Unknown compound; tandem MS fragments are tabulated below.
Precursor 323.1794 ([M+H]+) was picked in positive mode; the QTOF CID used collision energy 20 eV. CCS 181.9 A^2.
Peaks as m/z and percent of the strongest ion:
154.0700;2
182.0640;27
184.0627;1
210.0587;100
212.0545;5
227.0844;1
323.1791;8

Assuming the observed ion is [M+H]+, M is 323.1794 - 1.0073 = 322.1721 Da.
Accurate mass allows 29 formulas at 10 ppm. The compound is C17H26N2O2S (+1.9 ppm, 6 rings plus double bonds).
Subformula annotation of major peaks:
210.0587 C10H12NO2S+, loss of C7H15N
182.0640 C9H12NOS+, loss of C8H15NO
Bond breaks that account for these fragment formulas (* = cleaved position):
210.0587 *C(=O)Cn1c2c(sc1=O)CCCCC2
182.0640 *Cn1c2c(sc1=O)CCCCC2
Annotation: O=C(Cn1c2c(sc1=O)CCCCC2)NC1CCCCCC1, C17H26N2O2S
